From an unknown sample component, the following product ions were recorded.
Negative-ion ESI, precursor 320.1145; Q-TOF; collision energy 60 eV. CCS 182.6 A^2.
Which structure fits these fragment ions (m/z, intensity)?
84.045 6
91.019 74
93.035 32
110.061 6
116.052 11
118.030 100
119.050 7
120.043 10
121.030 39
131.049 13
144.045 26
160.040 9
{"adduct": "[M-H]-", "formula": "C16H19NO6", "smiles": "COCCN(Cc1ccc2c(c1)OCO2)C(=O)C1CC1C(=O)O"}
